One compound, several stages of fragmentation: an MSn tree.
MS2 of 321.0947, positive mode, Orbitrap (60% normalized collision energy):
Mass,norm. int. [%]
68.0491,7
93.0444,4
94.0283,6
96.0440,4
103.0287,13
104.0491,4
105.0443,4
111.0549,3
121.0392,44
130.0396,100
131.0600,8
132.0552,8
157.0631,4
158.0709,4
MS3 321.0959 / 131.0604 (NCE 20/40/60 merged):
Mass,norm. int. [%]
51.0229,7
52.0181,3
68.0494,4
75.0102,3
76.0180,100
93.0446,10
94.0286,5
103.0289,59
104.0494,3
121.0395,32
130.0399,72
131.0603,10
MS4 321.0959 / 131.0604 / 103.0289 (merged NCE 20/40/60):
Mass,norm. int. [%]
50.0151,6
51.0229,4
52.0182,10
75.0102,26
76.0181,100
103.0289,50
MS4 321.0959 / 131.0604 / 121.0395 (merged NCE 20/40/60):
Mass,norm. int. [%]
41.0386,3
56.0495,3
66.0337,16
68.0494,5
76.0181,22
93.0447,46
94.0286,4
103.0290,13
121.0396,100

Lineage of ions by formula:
C15H12F3N4O+, minus C7H5F3N2O gives C8H7N2+, minus C2H4 gives C6H3N2+
Q: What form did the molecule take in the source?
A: [M+H]+
Q: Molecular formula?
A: C15H11F3N4O
Q: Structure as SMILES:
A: N#Cc1ncccc1N1CC(Oc2ccnc(C(F)(F)F)c2)C1
